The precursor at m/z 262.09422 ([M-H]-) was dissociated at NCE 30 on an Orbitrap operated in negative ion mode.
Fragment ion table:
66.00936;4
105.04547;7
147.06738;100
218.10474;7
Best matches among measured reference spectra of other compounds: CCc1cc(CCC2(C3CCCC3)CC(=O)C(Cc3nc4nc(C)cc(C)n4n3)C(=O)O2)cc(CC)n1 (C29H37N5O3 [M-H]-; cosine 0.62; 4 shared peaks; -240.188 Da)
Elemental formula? C11H13N5O3
Label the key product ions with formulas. 218.10474 C10H12N5O-, 147.06738 C7H7N4-
Name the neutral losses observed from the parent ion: CO2 (carbon dioxide) to 218.10474
Calculate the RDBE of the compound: 8
Annotated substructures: carboxylic acid, amide, pyrimidine
SMILES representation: Cc1cc(C)n2nc(C(=O)N(C)CC(=O)O)nc2n1
